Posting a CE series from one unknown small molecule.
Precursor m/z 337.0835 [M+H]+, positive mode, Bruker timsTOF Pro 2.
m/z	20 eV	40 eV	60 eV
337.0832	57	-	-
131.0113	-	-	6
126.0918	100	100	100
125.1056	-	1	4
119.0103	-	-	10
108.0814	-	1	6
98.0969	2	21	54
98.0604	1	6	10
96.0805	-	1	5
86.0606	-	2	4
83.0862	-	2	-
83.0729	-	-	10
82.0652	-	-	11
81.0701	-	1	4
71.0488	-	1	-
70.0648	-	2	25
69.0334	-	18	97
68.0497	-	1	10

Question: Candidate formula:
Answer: C13H15F3N2O3S
Question: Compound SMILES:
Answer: CC(CN1CCCC1=O)NS(=O)(=O)c1cc(F)c(F)cc1F
